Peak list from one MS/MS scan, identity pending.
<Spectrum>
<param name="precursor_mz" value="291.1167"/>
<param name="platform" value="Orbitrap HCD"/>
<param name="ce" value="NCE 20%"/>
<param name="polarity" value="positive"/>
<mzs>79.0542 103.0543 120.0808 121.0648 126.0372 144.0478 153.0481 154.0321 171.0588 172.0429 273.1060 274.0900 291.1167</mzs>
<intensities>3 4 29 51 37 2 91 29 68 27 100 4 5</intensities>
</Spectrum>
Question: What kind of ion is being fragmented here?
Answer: [M+H]+
Question: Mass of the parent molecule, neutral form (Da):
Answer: 290.1089
Question: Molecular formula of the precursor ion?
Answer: C15H19N2O2S+
Question: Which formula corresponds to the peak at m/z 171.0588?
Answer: C7H11N2OS+
Question: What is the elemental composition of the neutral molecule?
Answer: C15H18N2O2S
Question: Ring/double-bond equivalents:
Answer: 8
Question: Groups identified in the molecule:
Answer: amide; alcohol; benzene ring; thiazole
Question: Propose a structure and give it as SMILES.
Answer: CCc1nc(CC(=O)NC(CO)c2ccccc2)cs1
